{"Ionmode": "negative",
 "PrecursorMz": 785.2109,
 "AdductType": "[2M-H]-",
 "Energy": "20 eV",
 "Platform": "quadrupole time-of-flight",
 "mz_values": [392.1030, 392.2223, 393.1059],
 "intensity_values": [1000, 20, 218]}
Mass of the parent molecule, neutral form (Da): 393.1100
Suggest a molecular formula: C19H15F4N3O2
Precursor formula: C38H29F8N6O4-
Fragment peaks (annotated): 392.1030 C19H14F4N3O2-
